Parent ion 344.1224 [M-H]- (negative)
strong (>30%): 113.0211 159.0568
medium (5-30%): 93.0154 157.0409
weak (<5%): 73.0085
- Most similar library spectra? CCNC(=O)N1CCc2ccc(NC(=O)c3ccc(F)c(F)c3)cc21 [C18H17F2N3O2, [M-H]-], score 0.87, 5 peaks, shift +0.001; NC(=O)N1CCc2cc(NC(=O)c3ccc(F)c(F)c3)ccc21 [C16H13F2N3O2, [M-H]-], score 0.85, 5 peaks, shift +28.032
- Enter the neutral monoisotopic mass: 345.1289
- Assigned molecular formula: C18H17F2N3O2
- Major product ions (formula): 159.0568 C9H7N2O-, 157.0409 C9H5N2O-, 113.0211 C6H3F2-
- Substructure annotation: amide, urea, benzene ring, aryl fluoride
- What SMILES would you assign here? CCNC(=O)N1CCc2ccc(NC(=O)c3cccc(F)c3F)cc21
- Instrument: Bruker timsTOF Pro 2
- CE: 40 eV
- Collision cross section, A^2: 183.4
